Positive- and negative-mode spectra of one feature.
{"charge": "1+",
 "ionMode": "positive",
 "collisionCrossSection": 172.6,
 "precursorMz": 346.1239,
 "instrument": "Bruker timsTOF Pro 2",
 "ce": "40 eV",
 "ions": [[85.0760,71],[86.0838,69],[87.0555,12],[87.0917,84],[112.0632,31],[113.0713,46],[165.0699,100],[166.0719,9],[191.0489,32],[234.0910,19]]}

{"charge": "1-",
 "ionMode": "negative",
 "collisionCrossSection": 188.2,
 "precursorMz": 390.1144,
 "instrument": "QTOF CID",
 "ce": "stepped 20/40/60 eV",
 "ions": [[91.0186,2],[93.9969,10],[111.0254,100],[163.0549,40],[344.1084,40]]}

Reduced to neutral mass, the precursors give 345.1166 from 346.1239 as [M+H]+; 345.1162 from 390.1144 as [M+HCOO]-.
1. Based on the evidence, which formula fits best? C14H20FN3O4S
2. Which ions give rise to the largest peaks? from the [M+H]+ precursor, 113.0713 C5H9N2O+; 112.0632 C5H8N2O+; 87.0917 C4H11N2+; 86.0838 C4H10N2+; 85.0760 C4H9N2+
3. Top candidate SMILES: CS(=O)(=O)N1CCN(C(=O)NCCOc2ccc(F)cc2)CC1
4. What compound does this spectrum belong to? N-[2-(4-fluorophenoxy)ethyl]-4-methanesulfonylpiperazine-1-carboxamide
